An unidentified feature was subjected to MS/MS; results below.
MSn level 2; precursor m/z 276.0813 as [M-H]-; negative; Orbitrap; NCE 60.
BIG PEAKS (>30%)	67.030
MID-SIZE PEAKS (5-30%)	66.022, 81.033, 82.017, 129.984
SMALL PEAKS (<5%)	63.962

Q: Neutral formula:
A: C13H15N3O2S
Q: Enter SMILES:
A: O=S(=O)(NC1CCCc2ccccc21)c1cn[nH]c1
